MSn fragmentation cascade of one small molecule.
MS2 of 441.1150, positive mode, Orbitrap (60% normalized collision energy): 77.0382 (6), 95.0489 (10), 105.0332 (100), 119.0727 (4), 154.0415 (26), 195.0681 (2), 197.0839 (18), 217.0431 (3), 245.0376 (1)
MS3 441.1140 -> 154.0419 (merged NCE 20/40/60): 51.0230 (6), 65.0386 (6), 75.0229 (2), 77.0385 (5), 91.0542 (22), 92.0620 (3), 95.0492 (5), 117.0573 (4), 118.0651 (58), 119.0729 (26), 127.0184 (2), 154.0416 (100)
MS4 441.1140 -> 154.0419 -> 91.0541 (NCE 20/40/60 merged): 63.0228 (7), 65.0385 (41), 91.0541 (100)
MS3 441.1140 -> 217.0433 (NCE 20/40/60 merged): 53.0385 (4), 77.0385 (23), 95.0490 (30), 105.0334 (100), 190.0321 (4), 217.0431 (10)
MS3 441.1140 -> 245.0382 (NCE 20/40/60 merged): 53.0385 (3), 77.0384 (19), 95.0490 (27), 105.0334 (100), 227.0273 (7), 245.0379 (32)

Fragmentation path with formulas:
C22H22ClN4O2S+ -(C14H13N3O2S)-> C8H9ClN+
C22H22ClN4O2S+ -(C11H13ClN2O)-> C11H9N2OS+
C22H22ClN4O2S+ -(C10H13ClN2)-> C12H9N2O2S+
1. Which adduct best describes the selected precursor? [M+H]+
2. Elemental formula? C22H21ClN4O2S
3. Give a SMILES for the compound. O=C(Nc1nc(CC(=O)N2CCN(c3ccccc3Cl)CC2)cs1)c1ccccc1
